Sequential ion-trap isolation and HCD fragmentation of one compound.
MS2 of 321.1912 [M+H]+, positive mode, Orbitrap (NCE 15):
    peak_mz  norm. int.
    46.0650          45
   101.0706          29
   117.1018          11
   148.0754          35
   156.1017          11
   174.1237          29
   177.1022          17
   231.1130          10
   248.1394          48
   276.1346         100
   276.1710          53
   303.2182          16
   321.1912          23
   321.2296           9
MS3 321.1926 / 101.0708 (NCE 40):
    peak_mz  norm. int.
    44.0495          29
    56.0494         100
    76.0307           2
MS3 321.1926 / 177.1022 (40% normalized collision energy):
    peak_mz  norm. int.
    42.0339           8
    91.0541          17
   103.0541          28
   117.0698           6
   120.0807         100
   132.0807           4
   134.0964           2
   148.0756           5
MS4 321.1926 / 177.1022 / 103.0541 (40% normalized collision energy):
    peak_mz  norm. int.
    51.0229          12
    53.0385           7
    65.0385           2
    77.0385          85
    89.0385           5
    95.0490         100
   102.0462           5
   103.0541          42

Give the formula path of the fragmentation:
C16H25N4O3+, minus C12H16N2O2 gives C4H9N2O+
C16H25N4O3+, minus C6H12N2O2 gives C10H13N2O+, minus C2H6N2O gives C8H7+
Which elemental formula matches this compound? C16H24N4O3. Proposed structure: CC(NC(=O)CNC(C)(C(N)=O)c1ccccc1)C(=O)N(C)C.
